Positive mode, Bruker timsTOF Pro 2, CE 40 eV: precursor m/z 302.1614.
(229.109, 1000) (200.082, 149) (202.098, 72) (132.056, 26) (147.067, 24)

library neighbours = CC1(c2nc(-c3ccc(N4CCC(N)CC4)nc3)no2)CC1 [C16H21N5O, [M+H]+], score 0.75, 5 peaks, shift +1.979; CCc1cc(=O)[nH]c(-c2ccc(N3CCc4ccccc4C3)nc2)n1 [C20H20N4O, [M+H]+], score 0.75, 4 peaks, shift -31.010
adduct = [M+H]+
formula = C15H19N5O2
fragments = 229.109 C12H13N4O+; 202.098 C11H12N3O+; 200.082 C11H10N3O+
smiles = CCNC(=O)CNc1ccc(-c2nc(C)c(C)c(=O)[nH]2)cn1
